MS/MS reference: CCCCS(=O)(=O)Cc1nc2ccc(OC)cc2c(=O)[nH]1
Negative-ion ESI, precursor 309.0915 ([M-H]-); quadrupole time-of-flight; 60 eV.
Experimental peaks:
S (above 30% of base peak): 146.048 [C8H6N2O-], 173.035 [C9H5N2O2-], 174.043 [C9H6N2O2-] | M (5-30%): 118.030, 145.040 [C8H5N2O-], 172.028 [C9H4N2O2-], 189.030 | W (below 5%): 106.029, 117.023, 131.038, 186.042
Collision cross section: 172.3
